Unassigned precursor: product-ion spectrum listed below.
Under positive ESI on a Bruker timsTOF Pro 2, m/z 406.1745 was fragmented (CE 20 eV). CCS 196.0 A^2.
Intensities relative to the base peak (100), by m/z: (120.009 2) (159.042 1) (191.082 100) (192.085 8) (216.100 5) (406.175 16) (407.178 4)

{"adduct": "[M+H]+", "neutral_mass": "405.1664", "precursor_ion": "C21H23F3N3O2+", "fragments": "216.100 C11H13F3N+; 191.082 C10H11N2O2+", "formula": "C21H22F3N3O2", "rdbe": "11", "groups": "amide; benzene ring; pyrrolidine; trifluoromethyl", "smiles": "c1cc(C(F)(F)F)ccc1CN(C(=O)c1c[nH]c(C(=O)N2CCCC2)c1)C1CC1"}
